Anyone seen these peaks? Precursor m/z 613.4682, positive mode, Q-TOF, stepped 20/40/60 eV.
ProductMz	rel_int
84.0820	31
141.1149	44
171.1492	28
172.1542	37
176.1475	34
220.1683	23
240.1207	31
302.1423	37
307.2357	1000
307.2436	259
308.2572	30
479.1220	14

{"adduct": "[2M+H]+", "formula": "C18H30N2O2", "precursor_ion": "C36H61N4O4+", "diagnostic_ions": "84.0820 = tetrahydropyridinium (piperidine type)", "smiles": "O=C(CC1CC2CCC1C2)N1CCC(N2CCOCC2)CC1"}
